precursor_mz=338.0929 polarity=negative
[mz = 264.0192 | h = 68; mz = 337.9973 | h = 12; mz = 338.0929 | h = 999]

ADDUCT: [M-H]-
FORMULA: C13H17N5O4S
FRAGMENTS: 264.0192 C9H6N5O3S-
GROUPS: sulfonamide; carbamate; benzene ring
SMILES: CCCCOC(=O)Nc1ccc(S(=O)(=O)Nn2cnnc2)cc1
INSTRUMENT: Orbitrap ID-X
COLLISION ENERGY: NCE 20
